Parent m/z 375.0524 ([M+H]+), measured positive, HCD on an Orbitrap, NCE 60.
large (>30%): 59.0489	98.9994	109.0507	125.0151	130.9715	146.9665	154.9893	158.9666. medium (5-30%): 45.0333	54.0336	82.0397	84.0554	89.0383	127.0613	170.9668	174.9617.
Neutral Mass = 374.0452
Formula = C13H15ClN4O5S
Fragments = 146.9665 C5H4ClOS+; 130.9715 C5H4ClS+; 109.0507 C4H5N4+; 98.9994 C5H4Cl+; 59.0489 C3H7O+
Smiles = COCCOc1ccc(Cl)cc1S(=O)(=O)NC(=O)c1cnnn1C
